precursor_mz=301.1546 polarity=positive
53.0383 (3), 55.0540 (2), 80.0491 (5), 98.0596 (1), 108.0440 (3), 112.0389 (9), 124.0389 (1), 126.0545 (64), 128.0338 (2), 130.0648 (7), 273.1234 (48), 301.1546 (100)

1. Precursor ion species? [M+H]+
2. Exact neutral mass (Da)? 300.1474
3. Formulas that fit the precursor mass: C17H20N2O3 (-0.2 ppm), C8H22FN6O3P (-0.6 ppm), C12H23F3N2OS (-3.3 ppm), C10H17FN8O2 (+4.9 ppm); 16 CHNOPSFCl formulas within 5 ppm
4. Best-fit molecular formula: C17H20N2O3
5. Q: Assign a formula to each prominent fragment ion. 273.1234 C15H17N2O3+; 130.0648 C9H8N+; 126.0545 C6H8NO2+; 80.0491 C5H6N+
6. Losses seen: C2H4 (ethylene) to 273.1234
7. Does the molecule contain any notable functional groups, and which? amide; benzene ring; pyridine
8. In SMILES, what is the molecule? CCOc1cn(C)c(C(=O)Nc2ccccc2CC)cc1=O
9. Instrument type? Orbitrap ID-X
10. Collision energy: stepped or merged NCE 20/45/60
